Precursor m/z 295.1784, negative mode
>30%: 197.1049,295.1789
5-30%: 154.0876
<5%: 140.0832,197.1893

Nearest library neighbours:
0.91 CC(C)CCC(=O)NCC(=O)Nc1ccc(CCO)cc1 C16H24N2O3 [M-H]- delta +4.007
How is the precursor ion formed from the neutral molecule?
[M-H]-
What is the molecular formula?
C14H24N4O3
Annotated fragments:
197.1049 C8H13N4O2-, 154.0876 C8H12NO2-
Functional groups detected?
amide; methoxy; pyrazole
Candidate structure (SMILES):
COCCn1ccc(NC(=O)CNC(=O)CC(C)(C)C)n1
Instrument:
Bruker timsTOF Pro 2
CE:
20 eV
Collision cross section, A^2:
182.8
